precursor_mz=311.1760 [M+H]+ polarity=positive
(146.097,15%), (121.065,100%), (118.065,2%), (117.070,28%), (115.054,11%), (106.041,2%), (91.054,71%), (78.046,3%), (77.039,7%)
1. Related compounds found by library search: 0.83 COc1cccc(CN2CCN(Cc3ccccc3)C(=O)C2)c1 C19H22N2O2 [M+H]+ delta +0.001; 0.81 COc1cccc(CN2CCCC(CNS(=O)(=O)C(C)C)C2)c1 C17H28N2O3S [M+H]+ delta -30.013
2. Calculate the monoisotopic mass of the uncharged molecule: 310.1681
3. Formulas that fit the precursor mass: C19H22N2O2 (+1.9 ppm), C14H22F4N2O (+6.1 ppm), C11H27ClN6S (-6.2 ppm); 26 CHNOPSFCl formulas within 10 ppm
4. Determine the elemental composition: C19H22N2O2
5. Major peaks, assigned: 146.097 C10H12N+, 121.065 C8H9O+, 117.070 C9H9+, 115.054 C9H7+, 91.054 C7H7+
6. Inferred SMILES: c1(OC)cccc(CNC(=O)CNC2(c3ccccc3)CC2)c1
7. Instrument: Bruker timsTOF Pro 2
8. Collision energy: 40 eV
9. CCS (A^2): 184.2
